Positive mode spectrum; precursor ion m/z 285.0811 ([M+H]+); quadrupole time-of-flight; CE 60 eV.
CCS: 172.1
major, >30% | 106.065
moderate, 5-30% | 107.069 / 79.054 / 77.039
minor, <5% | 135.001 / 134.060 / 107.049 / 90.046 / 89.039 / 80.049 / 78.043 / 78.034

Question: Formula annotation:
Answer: C14H12N4OS
Question: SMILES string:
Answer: NC(=O)c1ccc(CNc2ncnc3sccc23)cc1
Question: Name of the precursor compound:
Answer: 4-[({thieno[2,3-d]pyrimidin-4-yl}amino)methyl]benzamide
